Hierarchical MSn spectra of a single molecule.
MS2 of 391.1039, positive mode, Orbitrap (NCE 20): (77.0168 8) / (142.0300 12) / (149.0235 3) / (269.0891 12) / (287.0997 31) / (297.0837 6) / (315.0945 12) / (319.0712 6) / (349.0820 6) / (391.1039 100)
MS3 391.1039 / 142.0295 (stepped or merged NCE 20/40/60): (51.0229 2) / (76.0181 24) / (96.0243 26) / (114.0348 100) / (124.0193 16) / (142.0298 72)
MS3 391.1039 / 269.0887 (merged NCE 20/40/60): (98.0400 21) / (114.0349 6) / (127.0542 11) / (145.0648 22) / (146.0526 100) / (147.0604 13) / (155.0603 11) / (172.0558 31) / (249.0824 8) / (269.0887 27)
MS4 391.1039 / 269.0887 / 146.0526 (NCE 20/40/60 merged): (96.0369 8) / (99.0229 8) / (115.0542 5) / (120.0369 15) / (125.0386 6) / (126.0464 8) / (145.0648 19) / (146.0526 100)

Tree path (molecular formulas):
C18H17F2N4O2S+, minus C2H6N2O2S gives C16H11F2N2+, minus C6H4FN2 gives C10H7F+
1. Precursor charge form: [M+H]+
2. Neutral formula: C18H16F2N4O2S
3. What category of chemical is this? Anilides
4. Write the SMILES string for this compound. NC1=NC2(c3cc(NC(=O)c4ccc(F)cn4)ccc3F)COCC2CS1
